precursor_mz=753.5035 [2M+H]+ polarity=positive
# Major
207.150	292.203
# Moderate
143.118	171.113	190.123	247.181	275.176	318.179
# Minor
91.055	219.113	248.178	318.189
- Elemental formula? C20H32N4O3
- Interpreted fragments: 292.203 C16H26N3O2+; 275.176 C16H23N2O2+; 247.181 C15H23N2O+; 207.150 C12H19N2O+; 190.123 C12H16NO+; 171.113 C8H15N2O2+; 143.118 C7H15N2O+
- Canonical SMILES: CCCNC(=O)NC(C)(C)C(=O)NCc1ccc(C(=O)N(C)C(C)C)cc1
- Instrument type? Bruker timsTOF Pro 2
- Which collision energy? 60 eV
- CCS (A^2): 286.9
